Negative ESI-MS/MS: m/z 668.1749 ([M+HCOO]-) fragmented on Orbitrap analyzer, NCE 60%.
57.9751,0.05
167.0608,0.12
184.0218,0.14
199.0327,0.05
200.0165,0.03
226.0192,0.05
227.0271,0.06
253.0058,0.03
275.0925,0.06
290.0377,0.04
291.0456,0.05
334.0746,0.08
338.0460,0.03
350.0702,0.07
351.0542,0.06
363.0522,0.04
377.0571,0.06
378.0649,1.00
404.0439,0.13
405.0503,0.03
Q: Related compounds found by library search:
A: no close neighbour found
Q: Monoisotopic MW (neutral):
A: 623.1762
Q: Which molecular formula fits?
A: C29H27F2N7O5S
Q: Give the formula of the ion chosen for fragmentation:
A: C30H28F2N7O7S-
Q: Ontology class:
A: N-phenylureas
Q: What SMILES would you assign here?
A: CONC(=O)Nc1ccc(-c2sc3c(c2CN(C)C)c(=O)n(-c2ccc(OC)nn2)c(=O)n3Cc2c(F)cccc2F)cc1
Q: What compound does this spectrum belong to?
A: Relugolix
